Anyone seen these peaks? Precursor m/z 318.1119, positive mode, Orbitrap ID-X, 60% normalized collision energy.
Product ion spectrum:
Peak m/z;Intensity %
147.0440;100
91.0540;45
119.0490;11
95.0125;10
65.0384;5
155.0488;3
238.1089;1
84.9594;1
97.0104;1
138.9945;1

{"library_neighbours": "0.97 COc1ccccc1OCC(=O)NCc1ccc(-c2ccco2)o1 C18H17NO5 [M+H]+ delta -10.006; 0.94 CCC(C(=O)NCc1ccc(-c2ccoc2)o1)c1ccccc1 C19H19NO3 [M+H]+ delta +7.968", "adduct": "[M+H]+", "candidate_formulas": "C10H21F2N3O2S2 (+0.9 ppm), C12H16F5NO3 (-1.3 ppm), C20H15NO3 (-1.8 ppm), C13H15N7OS (-4.0 ppm), C15H18F3NOS (-4.7 ppm); 27 CHNOPSFCl formulas within 5 ppm", "formula": "C20H15NO3", "rdbe": "14"}
